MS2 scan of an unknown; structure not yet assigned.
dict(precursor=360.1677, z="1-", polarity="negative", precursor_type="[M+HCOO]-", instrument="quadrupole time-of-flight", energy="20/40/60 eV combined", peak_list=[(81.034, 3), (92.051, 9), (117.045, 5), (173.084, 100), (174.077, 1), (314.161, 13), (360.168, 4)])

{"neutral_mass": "315.1695", "precursor_ion": "C17H22N5O4-", "fragments": "314.161 C16H20N5O2-, 173.084 C9H9N4-, 92.051 C6H6N-", "neutral_losses": "CH2O2 (formic acid from the adduct) to 314.161", "formula": "C16H21N5O2", "rdbe": "9", "groups": "alcohol, urea, benzene ring", "smiles": "O=C(NCc1nncn1-c1ccccc1)NC1CCC(O)CC1"}
